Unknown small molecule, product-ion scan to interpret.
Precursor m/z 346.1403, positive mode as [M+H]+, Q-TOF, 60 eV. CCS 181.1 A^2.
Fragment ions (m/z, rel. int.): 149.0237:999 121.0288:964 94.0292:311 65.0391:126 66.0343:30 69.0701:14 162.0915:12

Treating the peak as [M+H]+ leaves a neutral of 346.1403 - 1.0073 = 345.1330 Da.
Within 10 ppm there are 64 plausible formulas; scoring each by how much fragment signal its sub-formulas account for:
C8H21F2N9S2 +0.2 ppm, 100%
C10H19N9O3S -0.4 ppm, 100%
C17H19N3O5 +1.6 ppm, 100%
C14H20FN3O6 -1.7 ppm, 100%
C15H24NO6P -3.2 ppm, 100%
Tie-break: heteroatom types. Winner C17H19N3O5 (+1.6 ppm, RDBE 10); runner-up C8H21F2N9S2 needs more element kinds.
Subformula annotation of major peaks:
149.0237 C8H5O3+, loss of C9H15N3O2
121.0288 C7H5O2+, loss of C10H15N3O3
94.0292 C5H4NO+, loss of C12H16N2O4
66.0343 C4H4N+, loss of C13H16N2O5
65.0391 C5H5+, loss of C12H15N3O5
For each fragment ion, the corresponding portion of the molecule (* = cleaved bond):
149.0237 *C(=O)c1ccc2c(c1)OCO2
121.0288 *c1ccc2c(c1)OCO2
Answer: C17H19N3O5, CC(C)c1nnc(C2CN(C(=O)c3ccc4c(c3)OCO4)CCO2)o1
Isomers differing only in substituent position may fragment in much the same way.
